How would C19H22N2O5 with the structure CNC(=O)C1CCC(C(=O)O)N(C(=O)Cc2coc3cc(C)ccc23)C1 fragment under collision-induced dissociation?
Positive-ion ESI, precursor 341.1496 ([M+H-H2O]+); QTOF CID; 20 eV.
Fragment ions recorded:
large, 30-100%: [313.1553 [C18H21N2O3+] 282.1134 [C17H16NO3+] 141.1032 [C7H13N2O+]]
medium, 5-30%: [295.1450 [C18H19N2O2+] 254.1186 [C16H16NO2+] 226.1236 [C15H16NO+] 173.0600 [C11H9O2+]]
small, 0-5%: [341.1499 [C19H21N2O4+]]
Collision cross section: 179.3
